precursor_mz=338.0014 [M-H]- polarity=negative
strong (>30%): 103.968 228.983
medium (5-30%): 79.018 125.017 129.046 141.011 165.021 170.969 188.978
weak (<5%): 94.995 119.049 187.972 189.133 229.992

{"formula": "C13H10ClN3O4S", "fragments": "188.978 C7H6ClO2S-; 170.969 C7H4ClOS-; 125.017 C7H6Cl-", "smiles": "Cc1c(Cl)cccc1S(=O)(=O)Nc1nnc(-c2ccco2)o1", "instrument": "Bruker timsTOF Pro 2", "collision_energy": "60 eV", "ccs": "172.5"}
